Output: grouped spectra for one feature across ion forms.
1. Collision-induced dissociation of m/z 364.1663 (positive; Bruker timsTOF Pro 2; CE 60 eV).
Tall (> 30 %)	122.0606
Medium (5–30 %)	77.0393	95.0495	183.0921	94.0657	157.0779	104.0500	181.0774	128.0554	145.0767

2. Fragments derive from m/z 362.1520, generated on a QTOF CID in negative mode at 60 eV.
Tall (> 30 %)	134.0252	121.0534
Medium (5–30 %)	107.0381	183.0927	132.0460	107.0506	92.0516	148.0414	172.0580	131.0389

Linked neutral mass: 363.1590 from 364.1663 as [M+H]+, 363.1593 from 362.1520 as [M-H]-
Which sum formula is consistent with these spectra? C21H21N3O3
Write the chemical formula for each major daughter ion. from the [M-H]- precursor, 183.0927 C12H11N2-, 134.0252 C7H4NO2-, 132.0460 C8H6NO-, 121.0534 C7H7NO-, 107.0381 C6H5NO-
What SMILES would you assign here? Cc1cc(NC(=O)C2CCOC2c2cnn(-c3ccccc3)c2)ccc1O
Proposed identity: (2S,3S)-N-(4-hydroxy-3-methylphenyl)-2-(1-phenyl-1H-pyrazol-4-yl)oxolane-3-carboxamide
